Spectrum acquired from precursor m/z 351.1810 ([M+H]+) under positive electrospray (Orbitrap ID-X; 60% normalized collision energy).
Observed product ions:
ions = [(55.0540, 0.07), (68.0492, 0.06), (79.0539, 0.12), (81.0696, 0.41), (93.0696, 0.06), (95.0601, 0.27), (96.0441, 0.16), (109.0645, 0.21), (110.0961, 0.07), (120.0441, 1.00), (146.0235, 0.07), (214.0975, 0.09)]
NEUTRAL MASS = 350.1743
FORMULA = C20H22N4O2
SMILES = O=C(Nc1cccnc1)c1ccc(NC(=O)C2CC23CCNCC3)cc1
